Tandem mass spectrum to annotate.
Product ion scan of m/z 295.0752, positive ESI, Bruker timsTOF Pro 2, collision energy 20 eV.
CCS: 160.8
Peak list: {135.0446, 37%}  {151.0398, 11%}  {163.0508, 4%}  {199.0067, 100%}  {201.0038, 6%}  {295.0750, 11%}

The [M+H]+ assignment implies a neutral mass of 295.0752 - 1.0073 = 294.0679 Da.
The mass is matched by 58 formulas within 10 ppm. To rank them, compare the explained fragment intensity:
C13H14N2O4S +1.7 ppm, 100%
C10H15FN2O5S -2.2 ppm, 100%
C11H11FN6OS -6.7 ppm, 100%
C8H15ClN6O2S +4.6 ppm, 98%
Tied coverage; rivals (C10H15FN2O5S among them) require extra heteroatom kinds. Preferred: C13H14N2O4S, +1.7 ppm, RDBE 8.
Given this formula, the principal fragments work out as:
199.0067 C8H7O4S+, loss of C5H8N2
135.0446 C8H7O2+, loss of C5H8N2O2S
Structural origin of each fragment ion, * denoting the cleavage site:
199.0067 *S(=O)(=O)c1ccc2c(c1)OCCO2
135.0446 *c1ccc2c(c1)OCCO2
Final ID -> Cc1cc(C)n(S(=O)(=O)c2ccc3c(c2)OCCO3)n1 | C13H14N2O4S
